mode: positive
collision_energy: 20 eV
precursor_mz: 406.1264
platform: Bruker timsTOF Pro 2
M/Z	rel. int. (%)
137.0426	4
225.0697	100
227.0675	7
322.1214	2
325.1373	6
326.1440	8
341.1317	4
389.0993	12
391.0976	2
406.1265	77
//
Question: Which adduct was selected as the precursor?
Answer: [M+H]+
Question: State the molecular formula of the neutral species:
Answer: C19H23N3O3S2
Question: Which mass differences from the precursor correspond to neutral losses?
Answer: H3N (ammonia) to 389.0993
Question: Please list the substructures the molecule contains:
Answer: amide, aniline nitrogen, sulfonamide, benzene ring, pyrrolidine, thiophene
Question: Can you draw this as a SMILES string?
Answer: CC1Cc2cc(S(N)(=O)=O)ccc2N1CC(=O)N1CCCC1c1cccs1
